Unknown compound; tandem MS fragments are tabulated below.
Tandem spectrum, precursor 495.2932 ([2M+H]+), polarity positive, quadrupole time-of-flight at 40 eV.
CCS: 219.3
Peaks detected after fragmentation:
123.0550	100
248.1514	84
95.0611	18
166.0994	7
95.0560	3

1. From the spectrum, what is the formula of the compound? C12H17N5O
2. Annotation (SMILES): Cc1c(C(=O)N(C)Cc2cnn(C)c2)cnn1C
